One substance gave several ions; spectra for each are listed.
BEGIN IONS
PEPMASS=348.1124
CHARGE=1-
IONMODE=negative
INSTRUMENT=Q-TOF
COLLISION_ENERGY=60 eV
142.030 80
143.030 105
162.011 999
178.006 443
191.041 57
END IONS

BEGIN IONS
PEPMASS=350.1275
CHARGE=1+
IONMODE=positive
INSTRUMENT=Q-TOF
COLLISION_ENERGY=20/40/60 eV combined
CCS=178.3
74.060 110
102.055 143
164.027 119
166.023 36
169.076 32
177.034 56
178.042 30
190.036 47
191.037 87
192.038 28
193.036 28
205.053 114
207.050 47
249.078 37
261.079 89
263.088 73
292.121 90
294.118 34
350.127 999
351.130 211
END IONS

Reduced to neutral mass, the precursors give 349.1197 from 348.1124 as [M-H]-; 349.1202 from 350.1275 as [M+H]+.
{"formula": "C17H20ClN3O3", "fragments": "from the [M+H]+ precursor, 292.121 C15H19ClN3O+; 205.053 C11H10ClN2+; 164.027 C9H7ClN+; 102.055 C4H8NO2+; 74.060 C3H8NO+", "smiles": "CN(CC(=O)O)CC1CN(c2ccnc3c(Cl)cccc23)CCO1"}
